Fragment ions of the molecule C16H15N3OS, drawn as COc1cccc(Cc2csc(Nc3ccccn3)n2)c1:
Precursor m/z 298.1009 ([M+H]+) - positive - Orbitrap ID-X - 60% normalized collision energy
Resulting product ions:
m/z 91.0540; i 34 / m/z 96.0442; i 20 / m/z 105.0445; i 12 / m/z 120.0555; i 21 / m/z 121.0646; i 100 / m/z 137.0166; i 11 / m/z 146.0598; i 21 / m/z 160.0756; i 21 / m/z 161.0833; i 28 / m/z 163.0323; i 14 / m/z 177.0364; i 23 / m/z 190.0433; i 37
